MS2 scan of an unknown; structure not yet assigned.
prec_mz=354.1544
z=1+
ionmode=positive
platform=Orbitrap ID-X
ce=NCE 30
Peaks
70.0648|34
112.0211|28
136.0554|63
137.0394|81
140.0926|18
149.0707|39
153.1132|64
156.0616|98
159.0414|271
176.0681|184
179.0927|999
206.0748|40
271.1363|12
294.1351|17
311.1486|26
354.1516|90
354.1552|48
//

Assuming [M+H]+, what neutral mass results? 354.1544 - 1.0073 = 353.1471 Da.
formula_candidates=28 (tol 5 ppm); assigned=C16H18F3N5O; error=+2.2 ppm; rdbe=9
Candidate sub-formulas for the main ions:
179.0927 C8H11N4O+, loss of C8H8F3N
176.0681 C8H9F3N+, loss of C8H10N4O
159.0414 C8H6F3+, loss of C8H13N5O
156.0616 C8H8F2N+, loss of C8H11FN4O
153.1132 C7H13N4+, loss of C9H6F3NO
Substructure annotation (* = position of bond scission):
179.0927 *C(=O)Nc1cc2n(n1)CCN(C)C2
176.0681 *NCc1ccccc1C(F)(F)F
159.0414 *Cc1ccccc1C(F)(F)F
153.1132 *Nc1cc2n(n1)CCN(C)C2
Hence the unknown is FC(F)(F)c1ccccc1CNC(=O)Nc1cc2n(n1)CCN(C)C2, corresponding to C16H18F3N5O.
